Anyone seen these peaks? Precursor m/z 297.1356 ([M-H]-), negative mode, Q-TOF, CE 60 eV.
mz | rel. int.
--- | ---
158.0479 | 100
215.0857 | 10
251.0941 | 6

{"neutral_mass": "298.1430", "candidate_formulas": "C12H23FO7 (+0.3 ppm), C16H18N4O2 (-0.3 ppm), C11H19ClN8 (+2.5 ppm), C9H18N10S (-2.6 ppm), C13H19FN4O3 (-4.2 ppm); 29 CHNOPSFCl formulas within 10 ppm", "formula": "C16H18N4O2", "smiles": "C1N(C(=O)c2ccc3c(=O)[nH]c(C)nc3c2)CC2CCC12N"}
